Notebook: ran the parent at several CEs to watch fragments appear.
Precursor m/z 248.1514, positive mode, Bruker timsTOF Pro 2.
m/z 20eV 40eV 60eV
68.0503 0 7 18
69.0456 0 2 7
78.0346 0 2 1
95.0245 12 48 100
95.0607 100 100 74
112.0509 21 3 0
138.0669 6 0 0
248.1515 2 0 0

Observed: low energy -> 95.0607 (C5H7N2+) base peak; high energy -> 95.0245 (C4H3N2O+) base peak.
- Determine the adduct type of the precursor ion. [M+H]+
- Interpreted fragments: 112.0509 C4H6N3O+, 95.0607 C5H7N2+, 95.0245 C4H3N2O+
- Composition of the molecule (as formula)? C12H17N5O
- Molecular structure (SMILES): CC(NC(=O)c1ccnn1C(C)C)c1cn[nH]c1
- Proper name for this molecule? 1-(propan-2-yl)-N-[1-(1H-pyrazol-4-yl)ethyl]-1H-pyrazole-5-carboxamide
